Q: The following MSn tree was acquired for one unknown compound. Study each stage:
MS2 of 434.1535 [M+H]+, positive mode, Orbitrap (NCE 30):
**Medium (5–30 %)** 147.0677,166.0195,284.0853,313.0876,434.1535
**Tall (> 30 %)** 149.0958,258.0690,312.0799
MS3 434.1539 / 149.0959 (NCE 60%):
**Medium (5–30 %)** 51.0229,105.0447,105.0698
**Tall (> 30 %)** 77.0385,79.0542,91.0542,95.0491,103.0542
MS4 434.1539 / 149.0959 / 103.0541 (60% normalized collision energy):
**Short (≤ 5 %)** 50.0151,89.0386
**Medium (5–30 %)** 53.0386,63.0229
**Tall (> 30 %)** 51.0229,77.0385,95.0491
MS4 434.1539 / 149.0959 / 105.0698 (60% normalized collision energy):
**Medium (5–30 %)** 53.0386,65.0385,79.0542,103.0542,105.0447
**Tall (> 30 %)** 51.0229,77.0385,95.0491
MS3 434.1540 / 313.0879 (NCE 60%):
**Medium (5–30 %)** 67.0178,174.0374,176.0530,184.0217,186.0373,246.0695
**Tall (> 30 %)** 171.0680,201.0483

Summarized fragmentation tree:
C24H24N3O3S+, minus C14H11N3O2S gives C10H13O+, minus C2H6O gives C8H7+
C24H24N3O3S+, minus C14H11N3O2S gives C10H13O+, minus C2H4O gives C8H9+
{"formula": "C24H23N3O3S", "smiles": "Cc1ccc(C)c(OC(C)C(=O)Nc2ccc(-c3csc4nc(C)cc(=O)n34)cc2)c1"}
